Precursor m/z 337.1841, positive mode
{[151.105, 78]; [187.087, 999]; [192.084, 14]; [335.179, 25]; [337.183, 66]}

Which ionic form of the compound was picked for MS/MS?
[M+H]+
Possible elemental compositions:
C17H22F2N4O (+2.0 ppm), C15H27F2N2O2P (-3.0 ppm), C17H25FN4S (-4.7 ppm), C13H29N4O2PS (+5.8 ppm), C10H19F3N10 (+6.5 ppm); 31 CHNOPSFCl formulas within 10 ppm
Q: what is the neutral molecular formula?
C17H22F2N4O
Key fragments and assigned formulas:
187.087 C11H11N2O+, 151.105 C6H13F2N2+
Neutral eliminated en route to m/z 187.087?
C6H12F2N2
What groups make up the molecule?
methoxy; tertiary amine; benzene ring; piperazine; pyrazole
Elucidated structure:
COc1ccc(-c2n[nH]cc2CN2CCN(CC(F)F)CC2)cc1
Instrument:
Bruker timsTOF Pro 2
CE:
20 eV
CCS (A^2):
173.8
